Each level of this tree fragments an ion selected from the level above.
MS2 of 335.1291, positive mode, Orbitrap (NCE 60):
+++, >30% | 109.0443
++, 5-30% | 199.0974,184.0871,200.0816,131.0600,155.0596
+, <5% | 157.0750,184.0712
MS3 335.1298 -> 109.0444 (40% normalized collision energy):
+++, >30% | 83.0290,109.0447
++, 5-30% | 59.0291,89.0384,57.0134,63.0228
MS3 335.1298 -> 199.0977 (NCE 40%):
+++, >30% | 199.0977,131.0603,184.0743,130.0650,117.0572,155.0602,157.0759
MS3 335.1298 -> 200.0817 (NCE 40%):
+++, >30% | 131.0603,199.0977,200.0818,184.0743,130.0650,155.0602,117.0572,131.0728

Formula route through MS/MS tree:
C19H16FN4O+ -(C12H10N4O)-> C7H6F+
C19H16FN4O+ -(C8H5FO)-> C11H11N4+
Question: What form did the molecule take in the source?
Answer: [M+H]+
Question: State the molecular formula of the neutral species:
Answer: C19H15FN4O
Question: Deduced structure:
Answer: Cn1nccc1-c1cccc(-c2noc(Cc3ccccc3F)n2)c1
Question: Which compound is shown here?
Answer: 5-[(2-FLUOROPHENYL)METHYL]-3-[3-(1-METHYL-1H-PYRAZOL-5-YL)PHENYL]-1,2,4-OXADIAZOLE
